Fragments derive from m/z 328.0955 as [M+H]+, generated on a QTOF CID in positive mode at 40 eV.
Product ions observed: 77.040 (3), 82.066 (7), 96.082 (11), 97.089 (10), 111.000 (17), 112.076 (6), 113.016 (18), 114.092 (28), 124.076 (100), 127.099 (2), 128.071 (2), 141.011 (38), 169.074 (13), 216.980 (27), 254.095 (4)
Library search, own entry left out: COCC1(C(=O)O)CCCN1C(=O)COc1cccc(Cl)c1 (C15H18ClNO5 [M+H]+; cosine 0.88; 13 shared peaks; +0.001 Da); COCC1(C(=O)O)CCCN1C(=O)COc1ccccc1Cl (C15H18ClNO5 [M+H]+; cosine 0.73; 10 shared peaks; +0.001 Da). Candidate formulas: C11H19FNO7P (-0.3 ppm), C15H18ClNO5 (+2.7 ppm), C16H16F3NOS (-6.9 ppm), C8H15ClFN7O4 (+7.4 ppm), C12H9F4N7 (+8.2 ppm); 65 CHNOPSFCl formulas within 10 ppm. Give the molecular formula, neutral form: C15H18ClNO5. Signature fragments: 77.040 = phenyl. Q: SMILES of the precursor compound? COCC1(C(=O)O)CCCN1C(=O)COc1ccc(Cl)cc1.
